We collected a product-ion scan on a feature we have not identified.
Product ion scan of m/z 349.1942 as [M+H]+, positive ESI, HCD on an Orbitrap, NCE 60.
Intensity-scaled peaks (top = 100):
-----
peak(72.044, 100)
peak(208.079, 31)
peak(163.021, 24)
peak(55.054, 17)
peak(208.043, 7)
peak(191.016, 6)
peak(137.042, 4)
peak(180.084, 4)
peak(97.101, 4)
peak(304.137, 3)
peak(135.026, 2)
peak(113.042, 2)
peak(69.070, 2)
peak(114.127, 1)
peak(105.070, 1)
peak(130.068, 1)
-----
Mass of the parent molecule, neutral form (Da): 348.1871
Give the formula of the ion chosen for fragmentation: C19H29N2O2S+
For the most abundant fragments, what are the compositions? 208.079 C11H14NOS+; 208.043 C10H10NO2S+; 163.021 C9H7OS+; 72.044 C3H6NO+; 55.054 C4H7+
What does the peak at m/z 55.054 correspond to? C4H7+
Neutral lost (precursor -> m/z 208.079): C8H15NO
Which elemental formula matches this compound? C19H28N2O2S
What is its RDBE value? 7
Which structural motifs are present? amide; thiophene
What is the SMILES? CN(C)C(=O)c1cc2c(s1)CCC(C(=O)NC1CCCCCC1)C2
So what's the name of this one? N5-CYCLOHEPTYL-N2,N2-DIMETHYL-4,5,6,7-TETRAHYDRO-1-BENZOTHIOPHENE-2,5-DICARBOXAMIDE
